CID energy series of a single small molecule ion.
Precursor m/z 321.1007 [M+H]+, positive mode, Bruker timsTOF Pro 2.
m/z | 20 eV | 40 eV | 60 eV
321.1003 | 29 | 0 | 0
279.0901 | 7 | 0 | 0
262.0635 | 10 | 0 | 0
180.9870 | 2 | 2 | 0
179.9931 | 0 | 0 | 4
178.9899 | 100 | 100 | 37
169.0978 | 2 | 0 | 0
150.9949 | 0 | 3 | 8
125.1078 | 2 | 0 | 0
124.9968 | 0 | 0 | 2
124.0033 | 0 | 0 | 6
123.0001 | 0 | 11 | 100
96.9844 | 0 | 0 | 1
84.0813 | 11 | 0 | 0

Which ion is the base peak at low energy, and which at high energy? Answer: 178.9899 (C9H4ClO2+) and 123.0001 (C7H4Cl+), respectively.
1. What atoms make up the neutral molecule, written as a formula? C16H17ClN2O3
2. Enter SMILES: c1ccc2oc(Cl)c(C(=O)N3CCC(NC(C)=O)CC3)c2c1
